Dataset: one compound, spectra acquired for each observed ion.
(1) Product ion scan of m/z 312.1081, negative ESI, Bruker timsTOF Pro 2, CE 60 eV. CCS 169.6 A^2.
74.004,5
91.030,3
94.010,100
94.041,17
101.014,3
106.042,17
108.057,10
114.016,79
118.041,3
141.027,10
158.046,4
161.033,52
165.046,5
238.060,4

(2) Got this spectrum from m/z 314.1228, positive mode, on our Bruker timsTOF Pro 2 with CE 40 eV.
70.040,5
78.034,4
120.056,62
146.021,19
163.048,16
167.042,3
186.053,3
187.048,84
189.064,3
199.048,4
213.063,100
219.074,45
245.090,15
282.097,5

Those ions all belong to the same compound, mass 313.1154 from 312.1081 as [M-H]-; 313.1155 from 314.1228 as [M+H]+.
Formula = C13H14F3N5O
Fragments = from the [M+H]+ precursor, 219.074 C9H10F3N2O+, 213.063 C10H8F3N2+, 187.048 C8H6F3N2+, 146.021 C6H3F3N+, 120.056 C6H6N3+
Smiles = n1cc(C(F)(F)F)ccc1N1CC(OC)CC1c1ncn[nH]1
Name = 2-[(2S,4R)-4-methoxy-2-(1H-1,2,4-triazol-5-yl)pyrrolidin-1-yl]-5-(trifluoromethyl)pyridine
